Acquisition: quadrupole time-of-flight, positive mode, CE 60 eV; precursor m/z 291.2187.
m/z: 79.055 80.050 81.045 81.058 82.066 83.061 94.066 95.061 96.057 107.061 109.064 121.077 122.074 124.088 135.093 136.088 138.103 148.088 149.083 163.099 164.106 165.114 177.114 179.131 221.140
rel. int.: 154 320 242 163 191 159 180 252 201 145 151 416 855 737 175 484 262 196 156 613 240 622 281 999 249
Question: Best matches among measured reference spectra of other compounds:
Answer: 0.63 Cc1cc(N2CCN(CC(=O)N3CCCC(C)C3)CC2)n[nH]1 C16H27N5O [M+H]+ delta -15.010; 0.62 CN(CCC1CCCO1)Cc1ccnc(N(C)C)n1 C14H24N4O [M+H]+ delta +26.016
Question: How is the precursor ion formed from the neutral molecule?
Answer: [M+H]+
Question: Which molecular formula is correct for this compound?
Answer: C16H26N4O
Question: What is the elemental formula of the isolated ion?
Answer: C16H27N4O+
Question: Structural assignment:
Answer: CCc1nnc(N2CCOCC(C3CCC3)C2)nc1CC
